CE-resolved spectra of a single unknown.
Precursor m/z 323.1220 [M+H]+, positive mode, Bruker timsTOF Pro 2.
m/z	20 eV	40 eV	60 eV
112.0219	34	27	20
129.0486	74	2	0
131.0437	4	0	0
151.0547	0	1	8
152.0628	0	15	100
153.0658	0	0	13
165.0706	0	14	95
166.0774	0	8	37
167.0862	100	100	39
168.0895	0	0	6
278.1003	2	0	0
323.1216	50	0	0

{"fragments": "167.0862 C13H11+, 165.0706 C13H9+, 129.0486 C5H9N2S+, 112.0219 C5H6NS+", "formula": "C19H18N2OS", "smiles": "Cc1csc(CNC(=O)C(c2ccccc2)c2ccccc2)n1"}
